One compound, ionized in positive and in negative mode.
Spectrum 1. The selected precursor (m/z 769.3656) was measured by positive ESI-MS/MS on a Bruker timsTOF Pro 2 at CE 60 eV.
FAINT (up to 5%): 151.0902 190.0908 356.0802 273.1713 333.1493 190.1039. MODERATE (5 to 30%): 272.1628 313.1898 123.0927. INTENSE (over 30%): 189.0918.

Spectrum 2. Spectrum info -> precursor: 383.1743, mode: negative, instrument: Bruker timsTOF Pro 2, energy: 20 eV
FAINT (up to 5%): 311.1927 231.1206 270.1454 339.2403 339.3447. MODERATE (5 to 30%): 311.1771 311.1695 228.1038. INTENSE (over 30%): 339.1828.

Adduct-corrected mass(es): 384.1792 from 769.3656 as [2M+H]+; 384.1816 from 383.1743 as [M-H]-.
What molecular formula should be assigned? C20H24N4O4. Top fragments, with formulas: from the [M-H]- precursor, 339.1828 C19H23N4O2-, 228.1038 C14H14NO2-. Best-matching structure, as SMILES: O=C(O)c1cn(C2CCCN(C(=O)c3ccc(C4CCOCC4)cc3)C2)nn1.
